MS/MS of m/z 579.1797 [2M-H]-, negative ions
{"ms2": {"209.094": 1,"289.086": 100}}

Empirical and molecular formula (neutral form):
C11H18N2O5S
Annotation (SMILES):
N(C)(CC(=O)N1C2CCC1C(C(=O)O)C2)S(C)(=O)=O
MS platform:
Bruker timsTOF Pro 2
CE:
20 eV
Collision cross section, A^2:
234.9
